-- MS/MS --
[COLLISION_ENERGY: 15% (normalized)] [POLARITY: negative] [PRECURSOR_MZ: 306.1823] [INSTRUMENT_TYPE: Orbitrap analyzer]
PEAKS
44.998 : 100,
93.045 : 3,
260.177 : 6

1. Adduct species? [M+HCOO]-
2. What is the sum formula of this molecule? C15H23N3O
3. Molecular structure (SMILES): C1(C(CC)NC(=O)Cc2cncnc2)CCCCC1
